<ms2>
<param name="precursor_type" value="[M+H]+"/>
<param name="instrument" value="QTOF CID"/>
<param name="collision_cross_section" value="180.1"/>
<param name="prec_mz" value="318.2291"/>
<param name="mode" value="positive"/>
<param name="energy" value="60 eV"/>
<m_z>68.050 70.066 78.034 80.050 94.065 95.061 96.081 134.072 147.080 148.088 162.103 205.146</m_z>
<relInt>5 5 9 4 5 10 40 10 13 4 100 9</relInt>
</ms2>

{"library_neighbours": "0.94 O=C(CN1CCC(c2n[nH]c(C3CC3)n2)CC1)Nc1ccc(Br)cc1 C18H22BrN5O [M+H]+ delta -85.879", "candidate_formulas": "C17H27N5O (+0.8 ppm), C12H27F4N5 (+4.9 ppm), C16H32ClN3O (-4.9 ppm), C17H32FNOS (+9.3 ppm), C14H31N5OS (-9.8 ppm); 9 CHNOPSFCl formulas within 10 ppm", "formula": "C17H27N5O", "fragments": "162.103 C9H12N3+; 96.081 C6H10N+; 95.061 C5H7N2+", "smiles": "CCN(C(=O)CN1CCC(c2n[nH]c(C3CC3)n2)CC1)C1CC1"}
